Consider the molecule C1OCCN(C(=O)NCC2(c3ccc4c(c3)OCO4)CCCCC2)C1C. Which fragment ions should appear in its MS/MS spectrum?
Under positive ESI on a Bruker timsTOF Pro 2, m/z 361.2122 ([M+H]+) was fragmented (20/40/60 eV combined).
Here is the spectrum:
70.029  195
72.044  114
77.039  59
79.054  26
95.086  32
102.092  435
105.034  30
128.071  229
135.045  999
145.098  291
149.024  21
217.123  49
239.176  90
260.129  28
361.213  808
CCS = 185.5
